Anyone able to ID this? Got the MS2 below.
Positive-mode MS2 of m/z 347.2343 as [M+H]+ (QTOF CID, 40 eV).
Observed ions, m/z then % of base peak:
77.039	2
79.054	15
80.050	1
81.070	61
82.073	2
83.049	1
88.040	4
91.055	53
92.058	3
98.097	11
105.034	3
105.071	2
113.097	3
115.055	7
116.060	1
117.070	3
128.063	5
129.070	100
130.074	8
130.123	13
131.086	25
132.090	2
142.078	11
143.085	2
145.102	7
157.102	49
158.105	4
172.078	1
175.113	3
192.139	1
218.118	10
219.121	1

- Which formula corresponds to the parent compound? C20H30N2O3
- Assigned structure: C1CCC1(CNC(=O)NCC1(c2ccccc2)CCOCC1)COC
